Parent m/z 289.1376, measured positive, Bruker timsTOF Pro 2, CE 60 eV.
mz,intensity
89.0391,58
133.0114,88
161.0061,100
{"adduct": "[M+H]+", "formula": "C16H20N2OS", "groups": "amide; tertiary amine; benzene ring; pyrrolidine; thiophene", "smiles": "CC(CNC(=O)c1cc2ccccc2s1)N1CCCC1"}
